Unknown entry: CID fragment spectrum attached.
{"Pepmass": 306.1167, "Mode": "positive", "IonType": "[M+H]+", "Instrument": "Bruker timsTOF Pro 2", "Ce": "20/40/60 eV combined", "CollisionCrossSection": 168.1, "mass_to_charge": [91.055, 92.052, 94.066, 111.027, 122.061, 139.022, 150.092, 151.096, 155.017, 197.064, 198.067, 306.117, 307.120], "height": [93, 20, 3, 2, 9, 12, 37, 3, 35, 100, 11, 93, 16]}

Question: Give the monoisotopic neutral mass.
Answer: 305.1086
Question: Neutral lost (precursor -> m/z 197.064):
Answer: C6H7NO
Question: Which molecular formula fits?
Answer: C16H19NO3S
Question: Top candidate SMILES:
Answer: n1(CCCS(=O)(=O)c2ccc(C)cc2)cccc(C)c1=O
Question: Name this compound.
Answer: 3-methyl-1-[3-(4-methylbenzenesulfonyl)propyl]-1,2-dihydropyridin-2-one
